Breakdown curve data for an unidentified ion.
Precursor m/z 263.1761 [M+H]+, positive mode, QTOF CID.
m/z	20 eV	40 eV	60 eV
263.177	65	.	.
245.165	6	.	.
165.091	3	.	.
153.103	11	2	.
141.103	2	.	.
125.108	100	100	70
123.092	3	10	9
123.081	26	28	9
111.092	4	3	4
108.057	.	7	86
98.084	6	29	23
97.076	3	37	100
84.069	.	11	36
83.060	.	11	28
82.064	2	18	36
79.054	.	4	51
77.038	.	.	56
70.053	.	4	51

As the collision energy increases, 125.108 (C7H13N2+) gives way to 97.076 (C5H9N2+) as the dominant ion.
Q: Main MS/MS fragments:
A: 153.103 C8H13N2O+; 125.108 C7H13N2+; 123.081 C8H11O+; 108.057 C7H8O+; 98.084 C5H10N2+; 97.076 C5H9N2+; 82.064 C5H8N+; 79.054 C6H7+
Q: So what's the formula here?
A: C15H22N2O2
Q: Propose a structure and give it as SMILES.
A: CCc1ccc(C2COCCN2CCCCC#N)o1
